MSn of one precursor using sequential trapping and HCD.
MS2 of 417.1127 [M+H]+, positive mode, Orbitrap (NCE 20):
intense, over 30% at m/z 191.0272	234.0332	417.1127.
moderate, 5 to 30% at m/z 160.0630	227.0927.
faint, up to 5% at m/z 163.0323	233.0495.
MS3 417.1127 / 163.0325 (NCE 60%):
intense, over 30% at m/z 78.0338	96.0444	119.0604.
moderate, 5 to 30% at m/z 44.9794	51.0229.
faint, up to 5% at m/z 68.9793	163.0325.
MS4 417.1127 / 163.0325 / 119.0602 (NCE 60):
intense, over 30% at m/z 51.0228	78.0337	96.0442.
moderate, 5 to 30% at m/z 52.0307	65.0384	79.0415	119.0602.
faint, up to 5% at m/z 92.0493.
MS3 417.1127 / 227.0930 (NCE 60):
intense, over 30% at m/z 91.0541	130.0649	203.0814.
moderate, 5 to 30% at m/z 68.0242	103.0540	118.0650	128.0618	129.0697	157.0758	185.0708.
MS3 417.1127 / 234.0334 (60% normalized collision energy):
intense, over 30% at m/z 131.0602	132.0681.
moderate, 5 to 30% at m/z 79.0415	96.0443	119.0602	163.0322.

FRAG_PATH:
C21H17N6O2S+, minus C13H10N4O2 gives C8H7N2S+, minus CS gives C7H7N2+
C21H17N6O2S+, minus C9H6N2OS gives C12H11N4O+
1. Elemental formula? C21H16N6O2S
2. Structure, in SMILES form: Cc1ccc(-c2cc3c(=O)[nH]nc(SCc4cc(=O)n5ccccc5n4)n3n2)cc1
